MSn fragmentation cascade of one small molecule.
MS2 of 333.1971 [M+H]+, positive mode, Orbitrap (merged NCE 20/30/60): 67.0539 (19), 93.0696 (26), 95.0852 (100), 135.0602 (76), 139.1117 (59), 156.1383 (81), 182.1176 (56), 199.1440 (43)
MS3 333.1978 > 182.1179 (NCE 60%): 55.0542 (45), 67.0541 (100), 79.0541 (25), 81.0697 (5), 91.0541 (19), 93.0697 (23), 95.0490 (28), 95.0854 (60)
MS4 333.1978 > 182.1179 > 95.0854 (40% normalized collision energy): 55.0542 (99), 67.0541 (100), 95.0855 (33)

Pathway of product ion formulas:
C19H26FN2O2+ -(C9H10FN)-> C10H16NO2+ -(C3H5NO2)-> C7H11+
formula	C19H25FN2O2
smiles	O=C(NC1CCc2c(F)cccc21)NC1CCCC12CCOCC2
